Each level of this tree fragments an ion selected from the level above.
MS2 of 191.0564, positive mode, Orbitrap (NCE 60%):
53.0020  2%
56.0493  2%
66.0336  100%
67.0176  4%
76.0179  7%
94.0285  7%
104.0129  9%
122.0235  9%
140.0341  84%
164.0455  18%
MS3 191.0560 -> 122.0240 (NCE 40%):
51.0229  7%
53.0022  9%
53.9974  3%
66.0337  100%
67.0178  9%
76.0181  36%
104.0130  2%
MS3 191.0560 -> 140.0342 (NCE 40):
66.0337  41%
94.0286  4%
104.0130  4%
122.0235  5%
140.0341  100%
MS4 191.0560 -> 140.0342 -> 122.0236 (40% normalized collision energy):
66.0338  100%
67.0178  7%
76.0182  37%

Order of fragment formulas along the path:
C8H7N4O2+ -(C2H3N3)-> C6H4NO2+
{"adduct": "[M+H]+", "formula": "C8H6N4O2", "smiles": "n1cnn(-c2cc(C(=O)O)ccn2)c1", "name": "2-(1H-1,2,4-triazol-1-yl)pyridine-4-carboxylic acid"}
